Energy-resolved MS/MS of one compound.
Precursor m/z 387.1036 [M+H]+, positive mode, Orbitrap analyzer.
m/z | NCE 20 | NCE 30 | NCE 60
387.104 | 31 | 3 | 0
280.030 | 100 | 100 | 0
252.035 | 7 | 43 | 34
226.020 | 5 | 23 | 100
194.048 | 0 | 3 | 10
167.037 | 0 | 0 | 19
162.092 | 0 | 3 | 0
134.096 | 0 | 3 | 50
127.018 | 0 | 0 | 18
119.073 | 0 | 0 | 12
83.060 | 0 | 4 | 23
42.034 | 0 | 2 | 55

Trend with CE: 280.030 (C12H11ClN3OS+) dominant early, 226.020 (C9H9ClN3S+) dominant late.
Annotate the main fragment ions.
280.030 C12H11ClN3OS+; 252.035 C11H11ClN3S+; 226.020 C9H9ClN3S+; 134.096 C9H12N+; 127.018 C9H3O+; 119.073 C8H9N+; 42.034 C2H4N+
What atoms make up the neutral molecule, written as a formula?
C19H19ClN4OS
Proposed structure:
Cc1ccc(NC(=O)C(C)Sc2nnc(C)n2-c2cccc(Cl)c2)cc1
